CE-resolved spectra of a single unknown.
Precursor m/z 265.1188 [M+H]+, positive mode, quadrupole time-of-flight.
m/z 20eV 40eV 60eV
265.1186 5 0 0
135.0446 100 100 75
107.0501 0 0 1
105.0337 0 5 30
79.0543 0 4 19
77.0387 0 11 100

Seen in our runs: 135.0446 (C8H7O2+) tops the low-energy scan, 77.0387 (C6H5+) tops the high-energy scan.
Fragment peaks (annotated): 135.0446 C8H7O2+, 105.0337 C7H5O+, 79.0543 C6H7+, 77.0387 C6H5+
MolecularFormula: C13H16N2O4
Proposed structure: O=C(NCc1ccc2c(c1)OCO2)C1CNCCO1
